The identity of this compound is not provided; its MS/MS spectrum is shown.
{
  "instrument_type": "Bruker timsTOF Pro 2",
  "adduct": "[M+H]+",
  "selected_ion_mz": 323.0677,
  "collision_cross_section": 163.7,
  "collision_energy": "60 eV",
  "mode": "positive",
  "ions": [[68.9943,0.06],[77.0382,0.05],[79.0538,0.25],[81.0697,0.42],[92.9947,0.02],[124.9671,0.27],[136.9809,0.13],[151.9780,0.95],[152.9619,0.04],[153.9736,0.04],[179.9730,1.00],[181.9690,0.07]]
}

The [M+H]+ assignment implies a neutral mass of 323.0677 - 1.0073 = 322.0604 Da.
96 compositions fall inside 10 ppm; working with C12H13F3N2O3S (+1.6 ppm; RDBE 6).
Candidate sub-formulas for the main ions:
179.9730 C5HF3NOS+, loss of C7H13NO2
151.9780 C4HF3NS+, loss of C8H13NO3
136.9809 C5HN2OS+, loss of C7H13F3O2
81.0697 C6H9+, loss of C6H5F3N2O3S
79.0538 C6H7+, loss of C6H7F3N2O3S
77.0382 C6H5+, loss of C6H9F3N2O3S
68.9943 CF3+, loss of C11H14N2O3S
Final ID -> O=C(NC1CCC(C(=O)O)CC1)c1ncsc1C(F)(F)F | C12H13F3N2O3S
